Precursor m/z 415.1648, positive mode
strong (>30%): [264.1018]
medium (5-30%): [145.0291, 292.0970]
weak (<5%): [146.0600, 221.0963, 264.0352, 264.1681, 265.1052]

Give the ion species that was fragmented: [M+H]+
Provide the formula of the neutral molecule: C25H22N2O4
Give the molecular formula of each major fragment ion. 292.0970 C18H14NO3+, 264.1018 C17H14NO2+, 145.0291 C9H5O2+
Connectivity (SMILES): COc1cccc(NC(=O)C(Cc2ccccc2)NC(=O)c2cc3ccccc3o2)c1
Identified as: EiM08-08779
MS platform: Orbitrap ID-X
Energy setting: NCE 20%
